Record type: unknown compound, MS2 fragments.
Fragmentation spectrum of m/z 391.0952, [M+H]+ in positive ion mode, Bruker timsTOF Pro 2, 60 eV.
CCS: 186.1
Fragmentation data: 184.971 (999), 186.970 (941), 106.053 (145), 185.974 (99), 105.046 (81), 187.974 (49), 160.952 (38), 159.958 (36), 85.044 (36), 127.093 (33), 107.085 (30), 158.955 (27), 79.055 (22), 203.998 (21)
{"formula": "C15H21BrF2N4O", "smiles": "CC(NC(=O)NC(C)C1CCC(F)(F)CC1)c1ncc(Br)cn1", "name": "3-[1-(5-bromopyrimidin-2-yl)ethyl]-1-[1-(4,4-difluorocyclohexyl)ethyl]urea"}
